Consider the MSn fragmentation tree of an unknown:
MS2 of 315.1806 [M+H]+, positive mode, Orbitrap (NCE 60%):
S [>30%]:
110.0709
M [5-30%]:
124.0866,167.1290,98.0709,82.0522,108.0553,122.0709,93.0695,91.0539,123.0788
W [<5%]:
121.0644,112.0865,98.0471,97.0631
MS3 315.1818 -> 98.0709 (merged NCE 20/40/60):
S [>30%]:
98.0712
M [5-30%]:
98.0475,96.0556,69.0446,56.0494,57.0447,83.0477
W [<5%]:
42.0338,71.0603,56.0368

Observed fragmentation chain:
C17H23N4O2+ -(C13H15NO2)-> C4H8N3+
FORMULA: C17H22N4O2
SMILES: Cc1ccc(OCC(=O)N2CCN(c3nccn3C)CC2)cc1
